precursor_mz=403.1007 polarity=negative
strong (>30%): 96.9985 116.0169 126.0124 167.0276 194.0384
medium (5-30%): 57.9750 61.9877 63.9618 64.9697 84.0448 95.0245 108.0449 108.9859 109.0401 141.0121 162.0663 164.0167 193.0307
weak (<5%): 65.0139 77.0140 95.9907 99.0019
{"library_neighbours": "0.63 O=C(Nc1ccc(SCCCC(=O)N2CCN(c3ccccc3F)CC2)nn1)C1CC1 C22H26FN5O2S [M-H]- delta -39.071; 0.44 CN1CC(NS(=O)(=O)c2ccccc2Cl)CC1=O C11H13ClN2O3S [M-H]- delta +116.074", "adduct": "[M-H]-", "formula": "C19H21ClN4O2S", "fragments": "194.0384 C10H9ClNO-, 167.0276 C9H8ClO-, 116.0169 C4H6NOS-, 108.9859 C4HN2S-, 96.9985 C4H3NS-, 95.9907 C4H2NS-, 84.0448 C4H6NO-, 77.0140 C4HN2-", "groups": "amide, thioether, benzene ring, aryl chloride", "smiles": "O=C(CCCSc1ccc(NC(=O)C2CC2)nn1)NCc1ccccc1Cl", "instrument": "Orbitrap ID-X", "collision_energy": "60% (normalized)"}
